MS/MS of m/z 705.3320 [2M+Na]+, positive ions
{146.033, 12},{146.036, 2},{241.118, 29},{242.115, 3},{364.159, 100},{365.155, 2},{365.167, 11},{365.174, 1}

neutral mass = 341.1713
formula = C15H19N9O
fragments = 364.159 C15H19N9NaO+; 241.118 C10H14N6Na+; 146.033 C5H5N3NaO+
smiles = Cc1nc2cncc(N3CCN(C(=O)Nc4ccn(C)n4)CC3)n2n1
instrument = Bruker timsTOF Pro 2
collision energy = 60 eV
ccs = 260.2
